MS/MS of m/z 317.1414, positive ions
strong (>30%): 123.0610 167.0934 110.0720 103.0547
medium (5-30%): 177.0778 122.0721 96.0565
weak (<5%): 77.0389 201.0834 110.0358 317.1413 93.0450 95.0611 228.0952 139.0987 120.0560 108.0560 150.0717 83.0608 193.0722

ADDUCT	[M+H]+
NEUTRAL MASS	316.1336
CANDIDATE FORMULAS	C10H25ClN4O3S (+1.7 ppm), C16H17FN4O2 (+1.8 ppm), C14H22FN2O3P (-3.4 ppm); 47 CHNOPSFCl formulas within 10 ppm
FORMULA	C16H17FN4O2
PRECURSOR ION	C16H18FN4O2+
FRAGMENTS	123.0610 C8H8F+; 103.0547 C8H7+; 77.0389 C6H5+
DIAGNOSTIC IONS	77.0389 = phenyl
SMILES	c1c(NC(=O)C(C)c2cccc(F)c2)nn2c1C(=O)N(C)CC2
NAME	2-(3-fluorophenyl)-N-{5-methyl-4-oxo-4H,5H,6H,7H-pyrazolo[1,5-a]pyrazin-2-yl}propanamide
INSTRUMENT	Bruker timsTOF Pro 2
COLLISION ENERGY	40 eV
CCS	178.1
